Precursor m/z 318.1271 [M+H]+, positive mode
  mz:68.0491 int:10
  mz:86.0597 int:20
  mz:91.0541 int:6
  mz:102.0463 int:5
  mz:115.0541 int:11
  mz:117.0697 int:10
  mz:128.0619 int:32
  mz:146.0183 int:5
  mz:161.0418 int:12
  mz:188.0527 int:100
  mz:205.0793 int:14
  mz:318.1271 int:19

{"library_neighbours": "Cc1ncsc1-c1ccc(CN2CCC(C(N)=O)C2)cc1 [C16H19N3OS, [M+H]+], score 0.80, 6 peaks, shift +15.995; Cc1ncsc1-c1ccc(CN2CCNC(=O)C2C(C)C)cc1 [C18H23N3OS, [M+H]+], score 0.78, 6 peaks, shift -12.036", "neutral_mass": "317.1198", "formula": "C16H19N3O2S", "fragments": "205.0793 C11H13N2S+, 188.0527 C11H10NS+, 91.0541 C7H7+, 86.0597 C4H8NO+, 68.0491 C4H6N+", "groups": "amide; alcohol; secondary amine; benzene ring; pyrrolidine; thiazole", "smiles": "Cc1ncsc1-c1ccc(CNC(=O)C2CC(O)CN2)cc1", "instrument": "Orbitrap ID-X, MSn scans merged into one pseudo-MS2", "collision_energy": "NCE 20/30/40/60 merged"}
